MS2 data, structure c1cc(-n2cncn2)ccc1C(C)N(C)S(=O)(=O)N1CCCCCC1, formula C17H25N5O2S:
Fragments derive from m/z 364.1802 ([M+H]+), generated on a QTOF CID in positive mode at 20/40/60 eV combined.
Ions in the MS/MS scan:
strong (>30%): 364.181 [C17H26N5O2S+] 187.099 [C10H11N4+] 174.103 [C10H12N3+]
medium (5-30%): 172.088 [C10H10N3+] 173.095 145.070 131.061 193.101
weak (<5%): 201.114 [C11H13N4+] 118.066 159.083 98.097 [C6H12N+] 91.055 [C7H7+] 162.059 [C6H12NO2S+] 117.060 [C5H11NS+] 133.084 119.064 [C4H11N2S+]
CCS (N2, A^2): 197.7
